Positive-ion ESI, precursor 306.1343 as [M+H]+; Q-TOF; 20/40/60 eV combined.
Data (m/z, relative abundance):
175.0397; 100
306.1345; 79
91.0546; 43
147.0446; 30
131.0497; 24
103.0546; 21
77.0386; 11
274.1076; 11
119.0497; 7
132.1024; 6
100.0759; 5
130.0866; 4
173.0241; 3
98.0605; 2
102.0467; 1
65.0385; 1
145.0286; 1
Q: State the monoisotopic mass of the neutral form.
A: 305.1263
Q: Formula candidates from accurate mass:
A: C12H15F4N5 (+2.2 ppm), C16H19NO5 (+2.3 ppm), C11H19F4NO4 (+6.6 ppm); 29 CHNOPSFCl formulas within 10 ppm
Q: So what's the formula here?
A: C16H19NO5
Q: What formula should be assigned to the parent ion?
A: C16H20NO5+
Q: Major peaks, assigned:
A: 175.0397 C10H7O3+, 147.0446 C9H7O2+, 91.0546 C7H7+
Q: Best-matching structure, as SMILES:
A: COCC1COCCN1Cc1c(C(=O)O)oc2ccccc12
Q: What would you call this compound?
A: 3-{[3-(methoxymethyl)morpholin-4-yl]methyl}-1-benzofuran-2-carboxylic acid
